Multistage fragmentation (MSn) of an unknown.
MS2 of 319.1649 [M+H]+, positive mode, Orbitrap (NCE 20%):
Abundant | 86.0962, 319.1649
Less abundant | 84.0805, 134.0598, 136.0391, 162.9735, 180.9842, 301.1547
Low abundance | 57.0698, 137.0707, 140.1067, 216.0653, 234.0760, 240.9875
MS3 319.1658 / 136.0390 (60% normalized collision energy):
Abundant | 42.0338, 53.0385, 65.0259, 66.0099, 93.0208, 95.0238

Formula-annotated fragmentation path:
C17H23N2O4+, minus C10H17NO2 gives C7H6NO2+
- Identify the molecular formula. C17H22N2O4
- What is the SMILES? Cc1ccc(NC(=O)C2CC(=O)N(CC(C)C)C2)cc1C(=O)O
